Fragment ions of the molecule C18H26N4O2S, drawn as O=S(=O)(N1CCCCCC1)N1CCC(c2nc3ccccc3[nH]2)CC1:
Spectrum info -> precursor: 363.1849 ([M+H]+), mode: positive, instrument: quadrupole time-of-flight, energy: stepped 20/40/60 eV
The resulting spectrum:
82.066	63	C5H8N+
100.112	31	C6H14N+
119.061	155	C7H7N2+
145.077	109	C9H9N2+
146.074	44
200.119	39	C12H14N3+
264.081	999	C12H14N3O2S+
363.185	571	C18H27N4O2S+
